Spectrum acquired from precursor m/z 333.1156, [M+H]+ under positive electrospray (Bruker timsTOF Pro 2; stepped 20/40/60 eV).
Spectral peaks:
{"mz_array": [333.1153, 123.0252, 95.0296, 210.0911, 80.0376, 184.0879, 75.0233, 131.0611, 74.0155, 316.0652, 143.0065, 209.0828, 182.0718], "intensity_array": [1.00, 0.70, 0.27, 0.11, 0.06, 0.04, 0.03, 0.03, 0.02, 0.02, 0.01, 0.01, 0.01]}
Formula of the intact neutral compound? C19H13FN4O. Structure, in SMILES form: c1ccnc2nc(-c3ccccc3)c(NC(=O)c3ccc(F)cc3)n12.
